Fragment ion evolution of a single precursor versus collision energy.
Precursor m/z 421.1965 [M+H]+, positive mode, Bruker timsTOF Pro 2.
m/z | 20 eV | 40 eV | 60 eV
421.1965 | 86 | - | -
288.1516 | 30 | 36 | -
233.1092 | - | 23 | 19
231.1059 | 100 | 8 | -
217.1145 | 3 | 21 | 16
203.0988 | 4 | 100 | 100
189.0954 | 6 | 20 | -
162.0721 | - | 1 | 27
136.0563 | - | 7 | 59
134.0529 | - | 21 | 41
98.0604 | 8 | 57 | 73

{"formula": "C20H23F3N6O", "smiles": "Cc1nn(-c2ccccc2F)c(C)c1C1COCCN1Cc1ncnn1CC(F)F"}
